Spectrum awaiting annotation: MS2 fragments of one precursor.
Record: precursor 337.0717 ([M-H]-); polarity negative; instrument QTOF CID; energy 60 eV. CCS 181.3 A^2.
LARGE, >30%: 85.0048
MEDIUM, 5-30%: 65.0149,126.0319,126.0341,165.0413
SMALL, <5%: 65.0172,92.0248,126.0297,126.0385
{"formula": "C14H15ClN4O4", "smiles": "COC(CNC(=O)c1n[nH]c(C)c1[N+](=O)[O-])c1cccc(Cl)c1"}
